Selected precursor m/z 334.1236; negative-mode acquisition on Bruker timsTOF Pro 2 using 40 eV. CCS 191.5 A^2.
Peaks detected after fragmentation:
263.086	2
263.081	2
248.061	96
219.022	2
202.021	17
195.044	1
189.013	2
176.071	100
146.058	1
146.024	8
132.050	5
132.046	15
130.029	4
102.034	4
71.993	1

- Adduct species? [M-H]-
- What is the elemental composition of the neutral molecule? C16H21N3O3S
- Structure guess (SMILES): c1(-c2csc(NC(=O)NCC)n2)ccc(OC)c(COCC)c1
